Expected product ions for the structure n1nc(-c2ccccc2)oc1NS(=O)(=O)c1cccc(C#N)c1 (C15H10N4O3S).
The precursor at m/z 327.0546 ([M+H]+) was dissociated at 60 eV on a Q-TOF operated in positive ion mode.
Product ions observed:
ion at 74.0154, 68
ion at 75.0236, 212
ion at 76.0185, 67
ion at 77.0389, 600
ion at 91.0423, 650
ion at 102.0346, 999
ion at 104.0503, 116
ion at 105.0340, 218
ion at 118.0534, 956
ion at 130.0405, 103
CCS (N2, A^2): 178.2
